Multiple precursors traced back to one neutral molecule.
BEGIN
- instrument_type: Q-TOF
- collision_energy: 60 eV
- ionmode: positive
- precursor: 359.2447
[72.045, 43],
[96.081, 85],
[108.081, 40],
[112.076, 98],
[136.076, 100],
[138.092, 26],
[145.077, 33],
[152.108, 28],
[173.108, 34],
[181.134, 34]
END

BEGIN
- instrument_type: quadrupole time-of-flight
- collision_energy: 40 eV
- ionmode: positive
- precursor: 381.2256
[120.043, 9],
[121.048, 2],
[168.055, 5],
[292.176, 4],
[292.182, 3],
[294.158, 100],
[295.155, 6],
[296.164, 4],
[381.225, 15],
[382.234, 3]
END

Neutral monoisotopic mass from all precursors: 358.2374 from 359.2447 as [M+H]+; 358.2364 from 381.2256 as [M+Na]+.
Q: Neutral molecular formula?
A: C20H30N4O2
Q: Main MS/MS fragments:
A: from the [M+H]+ precursor, 136.076 C8H10NO+; 112.076 C6H10NO+; 108.081 C7H10N+; 96.081 C6H10N+; 72.045 C3H6NO+
Q: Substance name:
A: 2-{3-hydroxy-1-[(1-propyl-1H-1,3-benzodiazol-2-yl)methyl]piperidin-3-yl}-N,N-dimethylacetamide
Q: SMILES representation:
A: CCCn1c(CN2CCCC(O)(CC(=O)N(C)C)C2)nc2ccccc21
